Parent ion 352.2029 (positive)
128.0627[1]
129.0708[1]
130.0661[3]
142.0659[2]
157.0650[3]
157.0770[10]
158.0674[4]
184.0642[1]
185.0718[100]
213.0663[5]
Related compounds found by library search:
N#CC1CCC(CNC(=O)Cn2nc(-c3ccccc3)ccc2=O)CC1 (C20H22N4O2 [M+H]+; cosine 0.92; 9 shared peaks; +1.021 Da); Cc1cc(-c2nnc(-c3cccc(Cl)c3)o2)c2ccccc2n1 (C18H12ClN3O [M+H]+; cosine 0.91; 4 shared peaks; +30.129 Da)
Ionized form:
[M+H]+
What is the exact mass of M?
351.1947
Formulas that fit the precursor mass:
C11H26FN9OS (-2.5 ppm), C21H25N3O2 (+2.7 ppm), C11H29N9S2 (-8.9 ppm); 31 CHNOPSFCl formulas within 10 ppm
Q: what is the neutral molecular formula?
C21H25N3O2
Which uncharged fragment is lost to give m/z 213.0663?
C9H17N
Connectivity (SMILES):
O=C(Cn1nc(-c2ccccc2)ccc1=O)NCCC1CC2CCC1C2
MS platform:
Bruker timsTOF Pro 2
Energy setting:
40 eV
CCS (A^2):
192.8
